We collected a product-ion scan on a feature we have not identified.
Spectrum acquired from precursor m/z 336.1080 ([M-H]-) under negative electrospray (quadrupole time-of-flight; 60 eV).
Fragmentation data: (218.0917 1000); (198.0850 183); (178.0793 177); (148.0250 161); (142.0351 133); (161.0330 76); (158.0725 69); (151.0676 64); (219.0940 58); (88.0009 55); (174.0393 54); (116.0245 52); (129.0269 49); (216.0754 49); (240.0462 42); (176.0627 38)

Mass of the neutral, [M-H]- basis: 336.1080 + 1.0073 = 337.1153 Da
My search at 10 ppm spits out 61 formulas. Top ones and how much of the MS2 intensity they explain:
C15H14F3N5O +0.7 ppm, 100%
C12H15F4N5O2 -2.7 ppm, 100%
C11H16N9O2P -3.5 ppm, 100%
C11H21FN5O2PS +4.5 ppm, 100%
C15H14F3N5O or C12H15F4N5O2? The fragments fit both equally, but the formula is C15H14F3N5O (+0.7 ppm, RDBE 10).
Main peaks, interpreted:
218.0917 C9H11F3N3-, loss of C6H2N2O
198.0850 C9H10F2N3-, loss of C6H3FN2O
161.0330 C6H4F3N2-, loss of C9H9N3O
158.0725 C9H8N3-, loss of C6H5F3N2O
151.0676 C8H8FN2-, loss of C7H5F2N3O
129.0269 C5H3F2N2-, loss of C10H10FN3O
116.0245 C6H2N3-, loss of C9H11F3N2O
Candidate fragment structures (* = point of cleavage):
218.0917 *N1CCCC(c2ncc(C(F)(F)F)[nH]2)C1
Answer: 4-{3-[5-(trifluoromethyl)-1H-imidazol-2-yl]piperidine-1-carbonyl}-1H-pyrrole-2-carbonitrile; C15H14F3N5O; N#Cc1cc(C(=O)N2CCCC(c3ncc(C(F)(F)F)[nH]3)C2)c[nH]1
